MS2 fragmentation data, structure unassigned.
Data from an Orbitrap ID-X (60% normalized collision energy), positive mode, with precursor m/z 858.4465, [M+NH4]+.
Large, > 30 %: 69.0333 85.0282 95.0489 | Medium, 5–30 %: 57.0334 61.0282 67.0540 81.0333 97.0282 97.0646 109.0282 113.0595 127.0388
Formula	C42H64O17
Class	Steroidal glycosides
Smiles	COC1CC(OC2CCC3(C)C(=CCC4C3CCC3(C)C(C5=CC(=O)OC5)CCC43O)C2)OC(C)C1OC1OC(COC2OC(CO)C(O)C(O)C2O)C(O)C(O)C1O
